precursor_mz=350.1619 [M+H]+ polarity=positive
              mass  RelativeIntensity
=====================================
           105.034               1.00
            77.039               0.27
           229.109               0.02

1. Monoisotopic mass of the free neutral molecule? 349.1539
2. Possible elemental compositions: C15H28Cl2F3N (-1.3 ppm), C19H19N5O2 (+2.1 ppm), C19H27NOS2 (+3.5 ppm), C16H25F2NO3S (+6.6 ppm); 55 CHNOPSFCl formulas within 10 ppm
3. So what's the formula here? C19H19N5O2
4. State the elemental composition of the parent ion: C19H20N5O2+
5. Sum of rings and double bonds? 13
6. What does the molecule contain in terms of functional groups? amide; benzene ring; piperidine; pyrimidine
7. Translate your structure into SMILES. Cc1ccnc(-c2noc(C3CCCN(C(=O)c4ccccc4)C3)n2)n1
8. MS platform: Bruker timsTOF Pro 2
9. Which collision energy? 40 eV
10. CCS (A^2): 178.1
